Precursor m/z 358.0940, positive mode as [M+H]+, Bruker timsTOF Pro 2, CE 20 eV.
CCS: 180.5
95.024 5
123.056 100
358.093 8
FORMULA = C16H15ClF3N3O
PRECURSOR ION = C16H16ClF3N3O+
FRAGMENTS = 123.056 C6H7N2O+, 95.024 C4H3N2O+
SMILES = CCn1cc(C(=O)NC2(c3cc(C(F)(F)F)ccc3Cl)CC2)cn1
